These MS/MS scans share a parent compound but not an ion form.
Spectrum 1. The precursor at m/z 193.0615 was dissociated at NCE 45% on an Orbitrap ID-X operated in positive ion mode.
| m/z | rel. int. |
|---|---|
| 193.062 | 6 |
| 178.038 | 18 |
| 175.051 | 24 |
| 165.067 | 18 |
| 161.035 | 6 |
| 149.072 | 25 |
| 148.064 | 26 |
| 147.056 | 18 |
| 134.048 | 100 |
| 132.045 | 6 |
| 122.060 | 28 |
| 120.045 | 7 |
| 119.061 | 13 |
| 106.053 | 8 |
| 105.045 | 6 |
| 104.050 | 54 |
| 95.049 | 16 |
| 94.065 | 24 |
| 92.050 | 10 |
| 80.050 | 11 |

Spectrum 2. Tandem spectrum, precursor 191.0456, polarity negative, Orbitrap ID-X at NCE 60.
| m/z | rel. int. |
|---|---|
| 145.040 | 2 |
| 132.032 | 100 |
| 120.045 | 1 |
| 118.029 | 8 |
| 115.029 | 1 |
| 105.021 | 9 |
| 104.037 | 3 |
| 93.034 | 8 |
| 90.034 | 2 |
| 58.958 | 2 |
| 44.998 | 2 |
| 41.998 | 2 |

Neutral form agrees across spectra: 192.0542 from 193.0615 as [M+H]+, 192.0529 from 191.0456 as [M-H]-.
{"formula": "C9H8N2O3", "fragments": "from the [M-H]- precursor, 132.032 C7H4N2O-; 118.029 C7H4NO-; 104.037 C6H4N2-", "smiles": "Cn1ncc2cc(C(=O)O)cc(O)c21", "name": "7-hydroxy-1-methyl-1H-indazole-5-carboxylic acid"}
